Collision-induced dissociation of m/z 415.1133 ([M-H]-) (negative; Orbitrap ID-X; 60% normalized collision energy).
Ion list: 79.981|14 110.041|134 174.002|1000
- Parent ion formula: C21H20FN2O4S-
- What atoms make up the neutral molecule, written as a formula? C21H21FN2O4S
- Assigned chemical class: Indoles and derivatives / Carbazoles
- Substructures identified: carboxylic acid; sulfonamide; benzene ring; indole; aryl fluoride
- Structure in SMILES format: O=C(O)CCn1c2c(c3ccccc31)CC(NS(=O)(=O)c1ccc(F)cc1)CC2
- Give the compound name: Ramatroban
